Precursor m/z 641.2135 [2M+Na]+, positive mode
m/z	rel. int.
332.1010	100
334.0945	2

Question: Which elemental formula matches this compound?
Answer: C12H18F3N3OS
Question: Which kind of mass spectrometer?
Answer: Bruker timsTOF Pro 2
Question: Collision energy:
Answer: 20 eV
Question: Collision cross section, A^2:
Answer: 251.7
